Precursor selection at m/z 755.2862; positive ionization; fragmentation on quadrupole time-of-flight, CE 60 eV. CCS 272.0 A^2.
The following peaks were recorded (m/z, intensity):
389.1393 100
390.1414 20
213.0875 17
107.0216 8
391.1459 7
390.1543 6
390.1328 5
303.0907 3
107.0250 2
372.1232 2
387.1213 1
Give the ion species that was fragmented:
[2M+Na]+
Empirical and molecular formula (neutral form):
C20H19FN4O2
Deduced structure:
O=C1NCCN1Cc1ccccc1NCc1ncc(-c2cccc(F)c2)o1
